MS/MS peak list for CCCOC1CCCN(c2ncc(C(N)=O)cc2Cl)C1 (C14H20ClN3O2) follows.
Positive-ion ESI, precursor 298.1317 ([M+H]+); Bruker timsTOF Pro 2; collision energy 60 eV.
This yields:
M/Z | rel_int | ion
111.995 | 99 | C5H3ClN+
139.007 | 27 | C6H4ClN2+
155.002 | 70 | C6H4ClN2O+
165.022 | 100 | C8H6ClN2+
174.067 | 63 | 
184.028 | 44 | C7H7ClN3O+
196.028 | 58 | C8H7ClN3O+
210.044 | 47 | C9H9ClN3O+
Ion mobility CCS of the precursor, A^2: 168.0
